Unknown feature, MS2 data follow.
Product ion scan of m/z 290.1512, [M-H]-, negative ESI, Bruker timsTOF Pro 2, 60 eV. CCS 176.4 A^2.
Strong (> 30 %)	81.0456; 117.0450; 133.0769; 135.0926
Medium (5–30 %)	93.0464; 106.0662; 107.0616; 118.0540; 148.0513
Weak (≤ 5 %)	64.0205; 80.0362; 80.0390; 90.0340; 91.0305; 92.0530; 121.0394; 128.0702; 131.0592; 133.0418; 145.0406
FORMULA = C15H21N3O3
SMILES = CC1CCn2ncc(C(=O)NC(CC3CC3)C(=O)O)c2C1
NAME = 3-cyclopropyl-2-({5-methyl-4H,5H,6H,7H-pyrazolo[1,5-a]pyridin-3-yl}formamido)propanoic acid
